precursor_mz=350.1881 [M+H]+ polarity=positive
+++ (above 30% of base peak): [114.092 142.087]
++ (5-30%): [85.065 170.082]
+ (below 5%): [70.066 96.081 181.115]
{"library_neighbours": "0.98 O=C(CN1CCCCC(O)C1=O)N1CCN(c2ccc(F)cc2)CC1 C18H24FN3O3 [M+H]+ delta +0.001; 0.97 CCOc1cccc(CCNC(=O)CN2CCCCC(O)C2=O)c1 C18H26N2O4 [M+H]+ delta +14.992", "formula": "C18H24FN3O3", "groups": "amide, lactam, alcohol, aniline nitrogen, benzene ring, aryl fluoride", "name": "1-[2-(8-fluoro-5-methyl-2,3,4,5-tetrahydro-1H-1,5-benzodiazepin-1-yl)-2-oxoethyl]-3-hydroxyazepan-2-one", "smiles": "Fc1ccc2c(c1)N(C(=O)CN1CCCCC(O)C1=O)CCCN2C", "instrument": "Bruker timsTOF Pro 2", "collision_energy": "40 eV", "ccs": "177.8"}
